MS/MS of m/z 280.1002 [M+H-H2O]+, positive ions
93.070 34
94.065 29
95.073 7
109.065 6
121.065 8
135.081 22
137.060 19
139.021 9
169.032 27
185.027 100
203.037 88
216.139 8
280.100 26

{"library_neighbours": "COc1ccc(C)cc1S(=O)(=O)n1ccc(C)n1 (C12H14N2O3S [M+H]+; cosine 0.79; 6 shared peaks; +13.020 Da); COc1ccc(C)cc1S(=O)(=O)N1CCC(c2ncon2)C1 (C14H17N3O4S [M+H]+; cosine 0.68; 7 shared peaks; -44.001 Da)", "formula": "C14H19NO4S", "fragments": "185.027 C8H9O3S+; 169.032 C8H9O2S+; 139.021 C7H7OS+; 94.065 C6H8N+; 93.070 C7H9+", "groups": "alcohol; methoxy; sulfonamide; benzene ring", "smiles": "COc1ccc(C)cc1S(=O)(=O)N1CC(O)(C2CC2)C1", "instrument": "Orbitrap ID-X", "collision_energy": "NCE 15"}
